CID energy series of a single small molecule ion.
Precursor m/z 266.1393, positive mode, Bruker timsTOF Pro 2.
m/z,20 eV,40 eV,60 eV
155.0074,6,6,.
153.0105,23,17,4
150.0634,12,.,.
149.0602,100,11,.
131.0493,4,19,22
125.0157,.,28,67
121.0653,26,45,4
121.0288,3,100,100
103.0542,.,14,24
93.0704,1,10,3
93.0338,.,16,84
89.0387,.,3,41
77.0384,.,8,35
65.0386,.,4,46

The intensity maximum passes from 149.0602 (C9H9O2+) at low energy to 121.0288 (C7H5O2+) at high energy.
1. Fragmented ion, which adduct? [M+H]+
2. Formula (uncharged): C14H19NO4
3. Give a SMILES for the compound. CCOc1ccccc1C(=O)NC(C)CC(=O)OC
